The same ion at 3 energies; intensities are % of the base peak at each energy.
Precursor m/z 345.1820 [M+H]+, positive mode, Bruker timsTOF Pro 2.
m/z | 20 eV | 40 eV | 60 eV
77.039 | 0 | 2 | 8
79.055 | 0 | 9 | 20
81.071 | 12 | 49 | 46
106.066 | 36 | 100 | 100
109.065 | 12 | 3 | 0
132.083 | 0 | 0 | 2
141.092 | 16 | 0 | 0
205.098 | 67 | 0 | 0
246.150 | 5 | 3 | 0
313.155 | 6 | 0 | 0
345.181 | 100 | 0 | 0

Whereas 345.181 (C19H25N2O4+) is the most intense fragment under gentle conditions, 106.066 (C7H8N+) prevails under harsh ones.
Fragments	205.098 C11H13N2O2+, 141.092 C8H13O2+, 109.065 C7H9O+, 106.066 C7H8N+, 81.071 C6H9+, 79.055 C6H7+
Formula	C19H24N2O4
Smiles	N1C(=O)CC(Cc2ccc(NC3CCC(C(=O)OC)CC3)cc2)C1=O
